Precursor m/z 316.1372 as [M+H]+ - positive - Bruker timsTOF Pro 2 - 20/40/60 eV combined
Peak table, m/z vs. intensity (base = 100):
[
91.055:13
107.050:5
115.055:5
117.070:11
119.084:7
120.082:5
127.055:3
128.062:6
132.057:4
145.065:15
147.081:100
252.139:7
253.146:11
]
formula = C18H21NO2S
name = N-[2-(2,3-dihydro-1-benzofuran-5-yl)ethyl]-3-(methanesulfinylmethyl)aniline
smiles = CS(=O)Cc1cccc(NCCc2ccc3c(c2)CCO3)c1
